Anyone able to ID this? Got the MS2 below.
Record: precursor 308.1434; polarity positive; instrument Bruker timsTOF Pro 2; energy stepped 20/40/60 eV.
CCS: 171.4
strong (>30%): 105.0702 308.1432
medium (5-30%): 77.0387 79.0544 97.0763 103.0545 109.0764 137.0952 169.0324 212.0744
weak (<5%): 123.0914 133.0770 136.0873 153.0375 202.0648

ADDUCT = [M+H]+
FORMULA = C15H21N3O2S
SMILES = c1c(C)nn(CCNS(=O)(=O)c2ccc(C)c(C)c2)c1C
